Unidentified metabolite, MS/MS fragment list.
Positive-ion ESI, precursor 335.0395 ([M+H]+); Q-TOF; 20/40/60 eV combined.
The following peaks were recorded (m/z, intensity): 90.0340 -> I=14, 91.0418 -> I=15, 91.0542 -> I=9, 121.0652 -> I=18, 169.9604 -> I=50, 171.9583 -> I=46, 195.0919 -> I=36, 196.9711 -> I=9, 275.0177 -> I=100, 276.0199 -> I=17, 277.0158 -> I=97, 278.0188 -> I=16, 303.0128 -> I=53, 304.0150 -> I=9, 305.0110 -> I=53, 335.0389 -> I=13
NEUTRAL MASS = 334.0317
PRECURSOR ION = C15H16BrN2O2+
FRAGMENTS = 303.0128 C14H12BrN2O+; 275.0177 C13H12BrN2+; 195.0919 C13H11N2+; 169.9604 C6H5BrN+; 121.0652 C8H9O+
NEUTRAL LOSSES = CH4O (methanol) to 303.0128
DIAGNOSTIC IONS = 91.0542 = benzyl/tropylium
FORMULA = C15H15BrN2O2
RDBE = 9
GROUPS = amide, methoxy, benzene ring, pyridine, aryl bromide
SMILES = COC(C(=O)Nc1ncc(C)cc1Br)c1ccccc1
NAME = N-(3-bromo-5-methylpyridin-2-yl)-2-methoxy-2-phenylacetamide
